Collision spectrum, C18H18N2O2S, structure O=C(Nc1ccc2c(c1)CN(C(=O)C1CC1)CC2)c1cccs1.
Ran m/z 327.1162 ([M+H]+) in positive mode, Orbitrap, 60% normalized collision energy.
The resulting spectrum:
intense (above 30% of base peak) | 69.0331 [C4H5O+] 110.9895 [C5H3OS+]
moderate (5-30%) | 230.0633 [C13H12NOS+]
faint (below 5%) | 41.0384 [C3H5+] 121.0643 146.0596 [C9H8NO+] 173.0707 [C10H9N2O+] 257.0738 [C14H13N2OS+]
